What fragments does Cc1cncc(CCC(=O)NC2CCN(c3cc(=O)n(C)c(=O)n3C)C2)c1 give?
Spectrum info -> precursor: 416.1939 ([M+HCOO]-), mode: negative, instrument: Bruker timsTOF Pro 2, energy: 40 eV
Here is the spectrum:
118.066 5 C8H8N-
146.061 18 C9H8NO-
163.088 100 C9H11N2O-
178.062 19 C8H8N3O2-
203.119 20 C12H15N2O-
223.120 15 C10H15N4O2-
370.189 41 C19H24N5O3-
